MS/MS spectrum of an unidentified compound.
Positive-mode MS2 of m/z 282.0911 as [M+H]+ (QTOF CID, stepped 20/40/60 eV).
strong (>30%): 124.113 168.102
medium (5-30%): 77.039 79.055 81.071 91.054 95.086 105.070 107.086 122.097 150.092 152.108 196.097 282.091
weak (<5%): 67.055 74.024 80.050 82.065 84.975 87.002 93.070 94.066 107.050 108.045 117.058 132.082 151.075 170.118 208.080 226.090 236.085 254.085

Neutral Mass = 281.0834
Formula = C12H15N3O3S
Rdbe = 7
Groups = carboxylic acid, amide, pyrrolidine
Smiles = C1CCC2CC(C(=O)O)N(C(=O)c3cnns3)C2C1
Name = 1-(1,2,3-thiadiazole-5-carbonyl)-octahydro-1H-indole-2-carboxylic acid
